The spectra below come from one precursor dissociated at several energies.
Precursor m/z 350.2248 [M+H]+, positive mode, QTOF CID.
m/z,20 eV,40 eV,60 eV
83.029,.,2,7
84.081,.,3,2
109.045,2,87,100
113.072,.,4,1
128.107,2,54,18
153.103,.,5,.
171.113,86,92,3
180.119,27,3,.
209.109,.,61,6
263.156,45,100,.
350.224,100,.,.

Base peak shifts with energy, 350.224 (C19H29FN3O2+) first, then 109.045 (C7H6F+) at the top of the ramp.
1. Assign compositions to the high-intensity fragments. 263.156 C15H20FN2O+; 209.109 C11H14FN2O+; 180.119 C11H15FN+; 171.113 C8H15N2O2+; 128.107 C7H14NO+; 109.045 C7H6F+
2. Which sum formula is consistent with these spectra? C19H28FN3O2
3. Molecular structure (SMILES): CC(CN1CCOCC1)NC(=O)N(Cc1ccccc1F)C1CCC1
